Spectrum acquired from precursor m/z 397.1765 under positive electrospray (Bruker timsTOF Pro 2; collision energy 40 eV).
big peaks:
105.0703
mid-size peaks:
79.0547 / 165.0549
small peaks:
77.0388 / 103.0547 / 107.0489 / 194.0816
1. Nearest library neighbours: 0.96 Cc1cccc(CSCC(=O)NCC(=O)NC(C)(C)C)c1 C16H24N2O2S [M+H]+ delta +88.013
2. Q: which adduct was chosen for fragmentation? [M+H]+
3. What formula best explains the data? C22H24N2O5
4. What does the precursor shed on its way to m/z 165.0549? C13H16N2O2
5. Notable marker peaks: 77.0388 = phenyl
6. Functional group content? carboxylic acid; amide; lactam; benzene ring
7. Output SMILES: Cc1ccc(CN2C(=O)CCC2C(=O)NCc2cccc(OCC(=O)O)c2)cc1
